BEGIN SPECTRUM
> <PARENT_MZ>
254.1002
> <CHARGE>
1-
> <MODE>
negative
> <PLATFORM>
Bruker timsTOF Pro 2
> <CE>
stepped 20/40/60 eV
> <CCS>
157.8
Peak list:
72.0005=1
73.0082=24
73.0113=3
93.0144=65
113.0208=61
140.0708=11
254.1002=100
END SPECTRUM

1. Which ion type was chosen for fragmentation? [M-H]-
2. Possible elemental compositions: C13H15F2NO2 (+1.5 ppm), C16H17NS (-2.7 ppm), C13H18FNOS (-7.2 ppm); 15 CHNOPSFCl formulas within 10 ppm
3. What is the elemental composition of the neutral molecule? C13H15F2NO2
4. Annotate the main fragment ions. 113.0208 C6H3F2-, 93.0144 C6H2F-, 73.0082 C6H-
5. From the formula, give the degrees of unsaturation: 6
6. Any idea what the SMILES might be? c1(F)cc(F)cc(C(=O)NC2CCC(O)CC2)c1
7. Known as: 3,5-difluoro-N-(4-hydroxycyclohexyl)benzamide
